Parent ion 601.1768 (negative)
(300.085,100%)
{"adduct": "[2M-H]-", "formula": "C14H14F3NO3", "instrument": "Bruker timsTOF Pro 2", "collision_energy": "20 eV", "ccs": "236.2"}
